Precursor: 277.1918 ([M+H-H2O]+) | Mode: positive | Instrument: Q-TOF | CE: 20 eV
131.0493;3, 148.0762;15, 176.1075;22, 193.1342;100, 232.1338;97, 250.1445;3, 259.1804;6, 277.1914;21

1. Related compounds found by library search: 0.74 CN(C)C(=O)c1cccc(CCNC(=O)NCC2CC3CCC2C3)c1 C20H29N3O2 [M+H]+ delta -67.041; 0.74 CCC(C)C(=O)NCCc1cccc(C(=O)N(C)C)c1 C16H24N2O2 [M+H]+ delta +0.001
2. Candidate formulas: C16H26N2O3 (+2.5 ppm), C14H31O4P (-3.1 ppm), C14H28F2N2S (+3.3 ppm), C11H27ClN6O (+5.4 ppm), C11H24F2N6O (-9.8 ppm); 14 CHNOPSFCl formulas within 10 ppm
3. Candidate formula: C16H26N2O3
4. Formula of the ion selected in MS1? C16H25N2O2+
5. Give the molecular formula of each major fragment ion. 232.1338 C14H18NO2+, 193.1342 C11H17N2O+, 176.1075 C11H14NO+
6. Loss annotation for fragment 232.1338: C2H7N
7. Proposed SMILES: COC1CCCCN(CC(=O)N2CCC(C)=C(C)C2)C1=O
8. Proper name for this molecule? 1-[2-(4,5-dimethyl-1,2,3,6-tetrahydropyridin-1-yl)-2-oxoethyl]-3-methoxyazepan-2-one
